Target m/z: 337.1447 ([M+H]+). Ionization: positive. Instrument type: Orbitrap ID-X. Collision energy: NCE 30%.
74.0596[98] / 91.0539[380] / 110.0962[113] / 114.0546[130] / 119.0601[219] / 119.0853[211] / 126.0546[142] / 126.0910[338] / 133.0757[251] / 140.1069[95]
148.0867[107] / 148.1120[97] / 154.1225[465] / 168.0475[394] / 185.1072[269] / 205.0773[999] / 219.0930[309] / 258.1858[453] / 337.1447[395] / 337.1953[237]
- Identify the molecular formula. C19H17FN4O
- What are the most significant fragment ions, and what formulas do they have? 219.0930 C12H12FN2O+, 205.0773 C11H10FN2O+, 185.1072 C12H13N2+
